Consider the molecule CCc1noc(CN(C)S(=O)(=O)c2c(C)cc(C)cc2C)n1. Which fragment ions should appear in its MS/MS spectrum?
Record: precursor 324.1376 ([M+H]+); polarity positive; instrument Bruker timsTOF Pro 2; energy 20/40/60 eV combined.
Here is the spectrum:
strong (>30%): 119.086
medium (5-30%): 77.039 91.054 103.054 104.062 117.070 183.048
weak (<5%): 226.090
